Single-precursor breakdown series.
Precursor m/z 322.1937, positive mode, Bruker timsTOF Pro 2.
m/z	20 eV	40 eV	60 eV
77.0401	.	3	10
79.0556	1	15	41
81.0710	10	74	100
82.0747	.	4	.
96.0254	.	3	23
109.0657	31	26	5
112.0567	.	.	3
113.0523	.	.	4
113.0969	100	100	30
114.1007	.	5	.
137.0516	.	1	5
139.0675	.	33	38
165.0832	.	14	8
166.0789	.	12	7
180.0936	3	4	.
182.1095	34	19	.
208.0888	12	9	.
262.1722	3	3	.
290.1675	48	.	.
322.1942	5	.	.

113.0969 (C7H13O+) dominates at low energy and 81.0710 (C6H9+) at high energy.
Ion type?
[M+H]+
Assign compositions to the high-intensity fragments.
290.1675 C16H21FN3O+, 208.0888 C10H11FN3O+, 182.1095 C9H13FN3+, 166.0789 C8H9FN3+, 165.0832 C9H10FN2+, 139.0675 C7H8FN2+, 113.0969 C7H13O+, 96.0254 C5H3FN+
Which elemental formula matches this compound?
C17H24FN3O2
Putative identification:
1-(6-fluoropyridin-2-yl)-4-(1-methoxycyclohexanecarbonyl)piperazine
2D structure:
COC1(C(=O)N2CCN(c3cccc(F)n3)CC2)CCCCC1
